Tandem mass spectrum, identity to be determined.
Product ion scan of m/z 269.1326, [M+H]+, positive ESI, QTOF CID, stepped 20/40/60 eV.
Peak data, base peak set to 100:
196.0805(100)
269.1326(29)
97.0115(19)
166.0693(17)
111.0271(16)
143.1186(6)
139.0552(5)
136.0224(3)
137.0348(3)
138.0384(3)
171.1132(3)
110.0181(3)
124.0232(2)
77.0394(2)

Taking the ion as [M+H]+, the neutral mass is 269.1326 - 1.0073 = 268.1253 Da.
Formula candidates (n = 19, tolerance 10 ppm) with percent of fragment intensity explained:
C8H15F3N6O -2.3 ppm, 63%
C13H20N2O2S +2.9 ppm, 97%
C10H18F2N2O4 +6.9 ppm, 81%
Flag: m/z 138.0384 has no C10H18F2N2O4-derived formula; C13H20N2O2S gives C7H8NS+.
Fragment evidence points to C13H20N2O2S; deviation +2.9 ppm, 5 rings plus double bonds.
Product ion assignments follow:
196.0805 C10H14NOS+, loss of C3H7NO
166.0693 C9H12NS+, loss of C4H9NO2
143.1186 C7H15N2O+, loss of C6H6OS
136.0224 C7H6NS+, loss of C6H15NO2
111.0271 C6H7S+, loss of C7H14N2O2
97.0115 C5H5S+, loss of C8H16N2O2
The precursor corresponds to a C13H20N2O2S species with structure CNC(=O)CCN1CC(C)OC(c2ccsc2)C1.
